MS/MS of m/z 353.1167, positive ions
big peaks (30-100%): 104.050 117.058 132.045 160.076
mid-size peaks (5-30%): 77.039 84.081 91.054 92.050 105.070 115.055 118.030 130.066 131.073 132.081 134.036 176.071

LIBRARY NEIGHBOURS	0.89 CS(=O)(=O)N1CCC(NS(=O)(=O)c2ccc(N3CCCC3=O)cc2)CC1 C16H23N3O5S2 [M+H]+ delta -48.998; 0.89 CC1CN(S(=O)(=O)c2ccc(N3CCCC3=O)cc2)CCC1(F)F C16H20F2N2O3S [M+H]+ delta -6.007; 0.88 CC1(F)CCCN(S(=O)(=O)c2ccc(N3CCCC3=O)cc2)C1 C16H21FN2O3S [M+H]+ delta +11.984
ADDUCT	[M+H]+
CANDIDATE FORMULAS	C16H20N2O5S (+0.4 ppm), C19H17ClN4O (+1.0 ppm), C18H17N4O2P (+1.5 ppm), C16H18ClFN4O2 (-2.3 ppm), C11H15F3N6O4 (-3.6 ppm); 104 CHNOPSFCl formulas within 10 ppm
FORMULA	C16H20N2O5S
FRAGMENTS	160.076 C10H10NO+; 132.081 C9H10N+; 132.045 C8H6NO+; 131.073 C9H9N+; 117.058 C8H7N+; 115.055 C9H7+; 104.050 C7H6N+; 84.081 C5H10N+
GROUPS	carboxylic acid, lactam, sulfonamide, benzene ring, pyrrolidine
SMILES	CC1CCC(C(=O)O)N1S(=O)(=O)c1ccc(N2CCCC2=O)cc1
NAME	rac-(2R,5R)-5-methyl-1-[4-(2-oxopyrrolidin-1-yl)benzenesulfonyl]pyrrolidine-2-carboxylic acid
INSTRUMENT	Bruker timsTOF Pro 2
COLLISION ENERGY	60 eV
CCS	175.0
